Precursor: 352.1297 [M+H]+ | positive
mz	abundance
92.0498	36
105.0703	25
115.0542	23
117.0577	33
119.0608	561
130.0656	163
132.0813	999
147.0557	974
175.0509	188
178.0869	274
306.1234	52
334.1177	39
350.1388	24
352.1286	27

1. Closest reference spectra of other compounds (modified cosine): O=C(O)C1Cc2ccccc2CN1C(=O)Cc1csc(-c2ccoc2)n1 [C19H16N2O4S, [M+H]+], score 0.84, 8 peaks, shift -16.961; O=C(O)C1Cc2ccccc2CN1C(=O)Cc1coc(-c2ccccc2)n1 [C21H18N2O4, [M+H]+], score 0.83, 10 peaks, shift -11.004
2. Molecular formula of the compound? C19H17N3O4
3. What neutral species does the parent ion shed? H2O (water) to 334.1177, CH2O2 (formic acid (or H2O + CO)) to 306.1234
4. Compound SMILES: O=C(O)C1Cc2ccccc2CN1C(=O)Cn1c(=O)[nH]c2ccccc21
5. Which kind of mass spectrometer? Bruker timsTOF Pro 2
6. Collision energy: stepped 20/40/60 eV
7. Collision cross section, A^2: 181.1
